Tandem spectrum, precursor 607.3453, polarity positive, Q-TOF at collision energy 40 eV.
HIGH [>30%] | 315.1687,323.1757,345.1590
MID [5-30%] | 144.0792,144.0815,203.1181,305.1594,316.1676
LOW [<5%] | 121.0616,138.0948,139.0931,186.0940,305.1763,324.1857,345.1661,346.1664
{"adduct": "[2M+Na]+", "formula": "C16H24N2O3", "precursor_ion": "C32H48N4NaO6+", "smiles": "Cc1noc(C2CC2)c1C(=O)NCC(O)C1CCCCC1"}
